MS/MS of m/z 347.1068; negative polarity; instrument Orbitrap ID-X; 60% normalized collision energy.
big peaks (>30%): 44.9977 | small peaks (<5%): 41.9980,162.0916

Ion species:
[M+HCOO]-
What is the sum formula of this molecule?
C16H18N2O2S
What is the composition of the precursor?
C17H19N2O4S-
Note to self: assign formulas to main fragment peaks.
41.9980 CNO-
Is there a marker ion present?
41.9980 = cyanate
What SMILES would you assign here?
c1cccc2c1C(O)(CNC(=O)NCc1cccs1)CC2
